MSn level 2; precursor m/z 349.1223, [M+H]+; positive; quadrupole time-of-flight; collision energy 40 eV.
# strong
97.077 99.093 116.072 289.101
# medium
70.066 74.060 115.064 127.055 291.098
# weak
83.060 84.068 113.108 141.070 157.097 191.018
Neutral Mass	348.1144
Candidate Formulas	C13H23ClF2O6 (-0.3 ppm), C16H18FN4O2P (-0.3 ppm), C17H20N2O4S (+1.9 ppm), C15H22FO6P (+3.5 ppm); 91 CHNOPSFCl formulas within 10 ppm
Formula	C17H20N2O4S
Precursor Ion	C17H21N2O4S+
Rdbe	9
Smiles	O=C(O)CCN1CCN(S(=O)(=O)c2ccc3ccccc3c2)CC1
